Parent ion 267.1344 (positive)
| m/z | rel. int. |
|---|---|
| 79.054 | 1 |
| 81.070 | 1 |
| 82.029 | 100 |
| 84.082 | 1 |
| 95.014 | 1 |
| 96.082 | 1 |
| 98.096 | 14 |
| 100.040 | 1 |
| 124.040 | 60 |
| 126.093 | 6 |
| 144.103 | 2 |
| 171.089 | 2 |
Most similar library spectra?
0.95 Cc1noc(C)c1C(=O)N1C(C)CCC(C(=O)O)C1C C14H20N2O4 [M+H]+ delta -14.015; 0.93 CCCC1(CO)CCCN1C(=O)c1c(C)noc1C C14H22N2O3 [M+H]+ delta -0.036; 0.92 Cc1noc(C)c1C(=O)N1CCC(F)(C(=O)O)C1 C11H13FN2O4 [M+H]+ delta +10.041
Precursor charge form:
[M+H]+
Best-fit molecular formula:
C13H18N2O4
Major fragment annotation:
126.093 C7H12NO+; 124.040 C6H6NO2+; 98.096 C6H12N+; 82.029 C4H4NO+
Structural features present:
carboxylic acid, amide, piperidine
Annotated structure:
Cc1noc(C)c1C(=O)N1CC(C(=O)O)CCC1C
Instrument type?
Bruker timsTOF Pro 2
CE:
40 eV
Collision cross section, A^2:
155.8
